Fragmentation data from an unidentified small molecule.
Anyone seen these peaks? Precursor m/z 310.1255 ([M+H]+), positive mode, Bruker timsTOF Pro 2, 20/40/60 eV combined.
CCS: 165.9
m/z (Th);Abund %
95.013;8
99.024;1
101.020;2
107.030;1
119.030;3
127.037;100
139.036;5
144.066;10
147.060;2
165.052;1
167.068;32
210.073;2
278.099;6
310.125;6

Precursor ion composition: C16H18F2NO3+
Interpret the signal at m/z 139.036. C8H5F2+
Neutral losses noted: CH4O (methanol) to 278.099
Deduce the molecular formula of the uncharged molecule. C16H17F2NO3
Hydrogen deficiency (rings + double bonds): 8
Can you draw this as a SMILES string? COC(=O)C1(C(=O)NCC2(c3c(F)cccc3F)CC2)CC1
